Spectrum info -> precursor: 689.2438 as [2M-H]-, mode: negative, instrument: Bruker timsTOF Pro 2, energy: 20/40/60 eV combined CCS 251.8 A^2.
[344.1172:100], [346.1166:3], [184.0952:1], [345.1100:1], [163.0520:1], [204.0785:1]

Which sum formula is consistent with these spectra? C18H20ClN3O2
Formula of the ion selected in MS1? C36H39Cl2N6O4-
2D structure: CC(c1ccc(Cl)cc1)N1CCN(C(=O)c2cccc(=O)[nH]2)CC1
